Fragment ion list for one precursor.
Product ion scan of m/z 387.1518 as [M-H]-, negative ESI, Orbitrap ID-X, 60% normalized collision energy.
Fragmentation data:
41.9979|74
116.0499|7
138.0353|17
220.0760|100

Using [M-H]-, the arithmetic 387.1518 + 1.0073 gives 388.1591 Da for M.
Neutral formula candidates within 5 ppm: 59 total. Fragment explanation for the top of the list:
C15H23F2N6O2P +0.7 ppm, 100%
C24H21FN2O2 +1.0 ppm, 100%
C14H19F3N8O2 +2.0 ppm, 100%
C21H22F2N2O3 -2.0 ppm, 100%
C16H28N4O3S2 -3.1 ppm, 91%
Fragments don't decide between C24H21FN2O2 and C14H19F3N8O2 here. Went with C24H21FN2O2 (+1.0 ppm, RDBE 15).
Consistent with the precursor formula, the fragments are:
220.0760 C15H10NO-, loss of C9H10FNO
138.0353 C10H4N-, loss of C14H16FNO2
116.0499 C8H6N-, loss of C16H14FNO2
41.9979 CNO-, loss of C23H20FNO; cyanate
Q: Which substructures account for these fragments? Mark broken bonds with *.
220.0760 *Oc1ccc(C(*)c2c[nH]c3ccccc23)cc1
116.0499 *c1c[nH]c2ccccc12
Identification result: 4-fluoro-N-[2-(1H-indol-3-yl)-2-(4-methoxyphenyl)ethyl]benzamide (C24H21FN2O2) with SMILES COc1ccc(C(CNC(=O)c2ccc(F)cc2)c2c[nH]c3ccccc23)cc1.
